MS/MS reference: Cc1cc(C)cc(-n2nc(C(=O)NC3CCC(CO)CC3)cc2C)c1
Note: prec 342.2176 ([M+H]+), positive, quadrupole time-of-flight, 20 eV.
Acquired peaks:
s over 30%: 213.1034 [C13H13N2O+]	230.1294 [C13H16N3O+]	342.2190 [C20H28N3O2+]
m 5 to 30%: 231.1259
